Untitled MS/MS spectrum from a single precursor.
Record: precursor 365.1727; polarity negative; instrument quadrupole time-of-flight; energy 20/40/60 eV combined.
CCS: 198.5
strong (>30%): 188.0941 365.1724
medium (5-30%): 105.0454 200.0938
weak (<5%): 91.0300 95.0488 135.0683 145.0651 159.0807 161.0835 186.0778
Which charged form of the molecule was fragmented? [M-H]-
What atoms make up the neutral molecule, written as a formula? C19H22N6O2
Best-matching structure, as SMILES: CCOc1cccc(C(=O)N2Cc3c[nH]nc3C(c3nnc(CC)[nH]3)C2)c1
What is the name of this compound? 3-[5-(3-ethoxybenzoyl)-2H,4H,5H,6H,7H-pyrazolo[4,3-c]pyridin-7-yl]-5-ethyl-4H-1,2,4-triazole
